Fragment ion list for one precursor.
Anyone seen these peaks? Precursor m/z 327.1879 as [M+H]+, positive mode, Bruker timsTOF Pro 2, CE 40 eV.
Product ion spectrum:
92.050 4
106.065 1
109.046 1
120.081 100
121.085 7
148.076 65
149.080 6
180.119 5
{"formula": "C20H23FN2O", "smiles": "C1(Cc2cccc(F)c2)CCCN1C(=O)CCCc1ccccn1", "name": "1-{2-[(3-fluorophenyl)methyl]pyrrolidin-1-yl}-4-(pyridin-2-yl)butan-1-one"}
